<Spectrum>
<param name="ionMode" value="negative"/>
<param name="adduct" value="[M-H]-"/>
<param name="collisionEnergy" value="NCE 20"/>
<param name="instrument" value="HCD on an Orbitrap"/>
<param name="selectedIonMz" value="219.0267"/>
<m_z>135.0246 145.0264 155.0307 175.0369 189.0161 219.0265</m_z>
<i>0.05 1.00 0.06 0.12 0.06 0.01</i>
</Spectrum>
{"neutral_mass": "220.0347", "formula": "C9H7F3O3", "fragments": "189.0161 C8H4F3O2-; 175.0369 C8H6F3O-; 155.0307 C8H5F2O-; 145.0264 C7H4F3-; 135.0246 C8H4FO-", "smiles": "COc1cc(C(F)(F)F)ccc1C(=O)O", "name": "2-methoxy-4-(trifluoromethyl)benzoic acid"}
